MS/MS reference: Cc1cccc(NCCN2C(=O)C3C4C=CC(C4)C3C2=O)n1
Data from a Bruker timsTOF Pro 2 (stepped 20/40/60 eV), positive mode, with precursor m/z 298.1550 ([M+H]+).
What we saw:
92.050 -- 0.06 | 96.045 -- 0.04 | 124.040 -- 0.18 | 135.092 -- 0.10 | 186.103 -- 0.04 | 214.098 -- 0.23 | 232.109 -- 1.00 | 298.156 -- 0.19
CCS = 167.7
